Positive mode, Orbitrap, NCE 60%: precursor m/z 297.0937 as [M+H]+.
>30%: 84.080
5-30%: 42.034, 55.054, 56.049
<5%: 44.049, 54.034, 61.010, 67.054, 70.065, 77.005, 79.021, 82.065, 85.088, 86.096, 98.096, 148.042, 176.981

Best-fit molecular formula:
C10H20N2O4S2
What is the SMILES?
CCS(=O)(=O)C1CN(S(=O)(=O)N2CCCCC2)C1
